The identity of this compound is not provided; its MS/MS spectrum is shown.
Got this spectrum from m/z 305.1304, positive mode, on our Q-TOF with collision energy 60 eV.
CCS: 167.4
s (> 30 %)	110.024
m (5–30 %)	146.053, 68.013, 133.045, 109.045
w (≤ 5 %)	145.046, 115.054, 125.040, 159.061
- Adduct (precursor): [M+H]+
- Molecular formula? C16H17FN2O3
- Annotated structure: Cc1ocnc1C(=O)NCC1CCOC1c1ccc(F)cc1
